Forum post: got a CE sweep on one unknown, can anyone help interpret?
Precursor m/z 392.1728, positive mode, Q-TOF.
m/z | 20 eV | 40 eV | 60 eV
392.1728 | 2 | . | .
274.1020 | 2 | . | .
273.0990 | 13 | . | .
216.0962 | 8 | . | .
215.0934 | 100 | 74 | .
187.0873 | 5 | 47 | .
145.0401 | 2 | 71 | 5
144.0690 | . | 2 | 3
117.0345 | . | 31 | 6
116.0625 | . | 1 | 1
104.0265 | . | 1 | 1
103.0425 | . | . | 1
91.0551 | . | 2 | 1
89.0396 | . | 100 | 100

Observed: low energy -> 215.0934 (C11H11N4O+) base peak; high energy -> 89.0396 (C7H5+) base peak.
How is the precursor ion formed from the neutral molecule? [M+H]+
Fragment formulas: 273.0990 C13H13N4O3+, 215.0934 C11H11N4O+, 117.0345 C8H5O+, 89.0396 C7H5+
Provide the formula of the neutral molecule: C21H21N5O3
Compound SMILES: C(=O)(OC(C)C)c1cccc(-c2nnn(CC(=O)N3CCc4ccccc43)n2)c1
